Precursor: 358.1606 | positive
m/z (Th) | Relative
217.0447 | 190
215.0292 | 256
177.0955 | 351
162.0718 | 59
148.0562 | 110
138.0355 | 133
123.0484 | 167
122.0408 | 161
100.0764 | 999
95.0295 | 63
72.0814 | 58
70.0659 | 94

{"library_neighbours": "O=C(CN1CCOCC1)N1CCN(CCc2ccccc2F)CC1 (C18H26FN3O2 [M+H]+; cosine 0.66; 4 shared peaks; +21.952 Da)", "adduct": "[M+H]+", "candidate_formulas": "C16H24FN3O3S (+3.0 ppm), C11H25ClFN7OS (+5.4 ppm), C14H28ClNO7 (-5.9 ppm); 63 CHNOPSFCl formulas within 10 ppm", "formula": "C16H24FN3O3S", "diagnostic_ions": "100.0764 = methylene-morpholinium, 70.0659 = pyrrolinium (proline/pyrrolidine immonium)", "rdbe": "6", "smiles": "CNS(=O)(=O)c1ccc(N2CCC(CN3CCOCC3)C2)c(F)c1", "instrument": "Bruker timsTOF Pro 2", "collision_energy": "60 eV"}
